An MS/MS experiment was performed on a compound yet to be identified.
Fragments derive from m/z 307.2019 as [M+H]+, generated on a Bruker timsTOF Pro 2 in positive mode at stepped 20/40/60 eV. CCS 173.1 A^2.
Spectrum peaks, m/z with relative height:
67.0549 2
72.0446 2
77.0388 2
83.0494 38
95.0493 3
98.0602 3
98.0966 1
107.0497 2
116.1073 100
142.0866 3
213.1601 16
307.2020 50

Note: [M+H]+ assumed; M = 307.2019 - 1.0073 = 306.1946 Da.
Of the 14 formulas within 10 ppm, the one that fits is C17H26N2O3 (+0.9 ppm, RDBE 6).
Reading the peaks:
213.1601 C11H21N2O2+, loss of C6H6O
142.0866 C7H12NO2+, loss of C10H15NO
116.1073 C6H14NO+, loss of C11H13NO2
83.0494 C5H7O+, loss of C12H20N2O2
Parts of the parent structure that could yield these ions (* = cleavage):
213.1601 *C(C)C(C)NC(=O)N(C)CC1CCOC1
142.0866 *C(=O)N(C)CC1CCOC1
116.1073 *N(C)CC1CCOC1
83.0494 *CC1CCOC1
Identified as 3-methyl-3-[(oxolan-3-yl)methyl]-1-(3-phenoxybutan-2-yl)urea (C17H26N2O3); SMILES: CC(NC(=O)N(C)CC1CCOC1)C(C)Oc1ccccc1
